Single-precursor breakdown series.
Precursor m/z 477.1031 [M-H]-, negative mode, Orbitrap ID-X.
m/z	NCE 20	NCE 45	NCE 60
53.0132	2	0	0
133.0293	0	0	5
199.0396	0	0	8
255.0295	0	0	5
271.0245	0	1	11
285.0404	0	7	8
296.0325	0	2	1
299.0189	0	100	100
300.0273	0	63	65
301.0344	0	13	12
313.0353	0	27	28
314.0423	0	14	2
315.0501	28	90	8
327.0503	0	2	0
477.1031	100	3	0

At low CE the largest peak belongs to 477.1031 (C22H21O12-); by high CE, 299.0189 (C15H7O7-) is largest.
1. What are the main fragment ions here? 315.0501 C16H11O7-; 314.0423 C16H10O7-; 313.0353 C16H9O7-; 301.0344 C15H9O7-; 300.0273 C15H8O7-; 299.0189 C15H7O7-; 271.0245 C14H7O6-
2. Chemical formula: C22H22O12
3. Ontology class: Phenylpropanoids and polyketides / Flavonoids
4. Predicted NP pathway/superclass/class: Shikimates and Phenylpropanoids / Flavonoids / Flavones
5. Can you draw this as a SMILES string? COc1c(OC2OC(CO)C(O)C(O)C2O)cc2oc(-c3ccc(O)c(O)c3)cc(=O)c2c1O
6. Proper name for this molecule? Nepitrin
7. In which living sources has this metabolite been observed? Salvia rosmarinus, Pentanema britannicum, among others
